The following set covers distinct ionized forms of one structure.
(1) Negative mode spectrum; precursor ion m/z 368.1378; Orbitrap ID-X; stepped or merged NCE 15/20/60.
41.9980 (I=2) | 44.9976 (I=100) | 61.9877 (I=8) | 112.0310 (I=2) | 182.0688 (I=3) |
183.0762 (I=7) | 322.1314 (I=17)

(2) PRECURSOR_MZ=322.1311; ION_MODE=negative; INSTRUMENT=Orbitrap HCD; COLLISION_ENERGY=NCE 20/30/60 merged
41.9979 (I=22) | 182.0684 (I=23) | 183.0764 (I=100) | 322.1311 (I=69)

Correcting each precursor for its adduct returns 323.1396 from 368.1378 as [M+HCOO]-; 323.1384 from 322.1311 as [M-H]-.
Formula: C14H18FN5O3
Fragments: from the [M-H]- precursor, 41.9979 CNO-
Smiles: O=C(NC1CCOCC1)N1CCN(c2ncc(F)cn2)C(=O)C1
Name: 4-(5-Fluoropyrimidin-2-yl)-N-(oxan-4-yl)-3-oxopiperazine-1-carboxamide
